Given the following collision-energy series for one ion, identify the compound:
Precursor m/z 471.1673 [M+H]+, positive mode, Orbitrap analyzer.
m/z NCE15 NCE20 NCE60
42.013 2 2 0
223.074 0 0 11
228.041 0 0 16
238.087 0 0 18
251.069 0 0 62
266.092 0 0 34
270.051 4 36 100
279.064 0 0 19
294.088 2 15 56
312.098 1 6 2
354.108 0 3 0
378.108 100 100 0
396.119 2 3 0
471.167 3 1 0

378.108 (C20H16N3O5+) is most intense at low collision energy but is overtaken by 270.051 (C13H8N3O4+) at high collision energy.
Fragments: 378.108 C20H16N3O5+, 270.051 C13H8N3O4+, 251.069 C16H11O3+, 238.087 C15H12NO2+, 228.041 C11H6N3O3+, 223.074 C13H9N3O+
Formula: C26H22N4O5
Smiles: COc1ccc(C2CC(c3c(O)cc(C)oc3=O)=Nc3c(C(=O)Nc4ccccc4)cnn32)cc1
